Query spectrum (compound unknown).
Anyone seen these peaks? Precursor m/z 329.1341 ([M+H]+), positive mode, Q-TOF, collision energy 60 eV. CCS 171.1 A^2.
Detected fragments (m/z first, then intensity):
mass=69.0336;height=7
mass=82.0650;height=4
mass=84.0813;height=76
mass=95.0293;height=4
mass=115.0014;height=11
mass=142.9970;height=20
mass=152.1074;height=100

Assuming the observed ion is [M+H]+, M is 329.1341 - 1.0073 = 328.1268 Da.
How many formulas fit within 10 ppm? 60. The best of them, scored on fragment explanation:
C14H20N2O7 -0.7 ppm, 98%
C10H16F4N6O2 -0.8 ppm, 100%
C11H20F3N4O2P -2.4 ppm, 100%
C15H21FN2O3S +3.4 ppm, 100%
C9H22FN6O2PS +6.6 ppm, 100%
Tie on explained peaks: C15H21FN2O3S vs C10H16F4N6O2. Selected C15H21FN2O3S at +3.4 ppm, RDBE 6.
Fragment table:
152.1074 C9H14NO+, loss of C6H8FNO2S
142.9970 C6H4FOS+, loss of C9H18N2O2
115.0014 C5H4FS+, loss of C10H18N2O3
95.0293 C6H4F+, loss of C9H18N2O3S
84.0813 C5H10N+, loss of C10H12FNO3S
82.0650 C5H8N+, loss of C10H14FNO3S
69.0336 C4H5O+, loss of C11H17FN2O2S
Proposed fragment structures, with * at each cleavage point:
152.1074 *CC1CCCN1C(=O)CC(*)C
95.0293 *c1ccc(F)cc1
82.0650 *CC1CCCN1*
69.0336 *C(=O)CC(*)C
It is 1-[2-(aminomethyl)pyrrolidin-1-yl]-3-(4-fluorobenzenesulfonyl)butan-1-one, C15H21FN2O3S; SMILES string CC(CC(=O)N1CCCC1CN)S(=O)(=O)c1ccc(F)cc1.
